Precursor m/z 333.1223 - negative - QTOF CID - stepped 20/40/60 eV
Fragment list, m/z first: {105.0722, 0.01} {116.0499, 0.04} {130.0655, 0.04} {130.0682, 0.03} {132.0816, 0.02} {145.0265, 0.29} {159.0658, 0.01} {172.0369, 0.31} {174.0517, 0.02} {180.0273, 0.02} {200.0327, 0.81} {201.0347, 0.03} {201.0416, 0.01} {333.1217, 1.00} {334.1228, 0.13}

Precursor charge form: [M-H]-. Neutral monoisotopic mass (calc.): 334.1293. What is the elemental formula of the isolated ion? C18H16F3N2O-. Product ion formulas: 200.0327 C9H5F3NO-; 172.0369 C8H5F3N-; 145.0265 C7H4F3-. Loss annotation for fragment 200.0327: C9H11N. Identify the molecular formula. C18H17F3N2O. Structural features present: urea; benzene ring; trifluoromethyl. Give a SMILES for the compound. O=C(NCc1cccc(C(F)(F)F)c1)N1CCc2ccccc2C1.
